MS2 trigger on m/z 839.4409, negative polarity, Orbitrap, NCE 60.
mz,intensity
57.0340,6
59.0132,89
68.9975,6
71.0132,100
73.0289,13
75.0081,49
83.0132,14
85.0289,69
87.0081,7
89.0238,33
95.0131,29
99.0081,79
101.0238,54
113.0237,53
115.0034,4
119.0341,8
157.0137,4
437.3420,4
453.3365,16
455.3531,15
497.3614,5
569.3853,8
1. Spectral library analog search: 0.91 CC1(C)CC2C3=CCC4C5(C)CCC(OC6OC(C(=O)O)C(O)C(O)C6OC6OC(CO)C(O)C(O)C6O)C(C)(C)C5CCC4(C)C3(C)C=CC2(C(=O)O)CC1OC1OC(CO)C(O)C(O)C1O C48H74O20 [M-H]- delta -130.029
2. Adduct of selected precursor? [M+HCOO]-
3. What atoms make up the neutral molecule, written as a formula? C42H66O14
4. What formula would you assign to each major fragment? 113.0237 C5H5O3-; 101.0238 C4H5O3-; 99.0081 C4H3O3-; 89.0238 C3H5O3-; 85.0289 C4H5O2-; 75.0081 C2H3O3-; 71.0132 C3H3O2-; 59.0132 C2H3O2-
5. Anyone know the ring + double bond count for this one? 10
6. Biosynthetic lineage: Terpenoids > Triterpenoids
7. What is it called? Zingibroside R1
8. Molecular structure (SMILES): OC1C(O)C(CO)OC(OC2C(OC3CCC4(C)C(CCC5(C)C4CC=C4C6CC(C)(C)CCC6(C(=O)O)CCC45C)C3(C)C)OC(C(=O)O)C(O)C2O)C1O
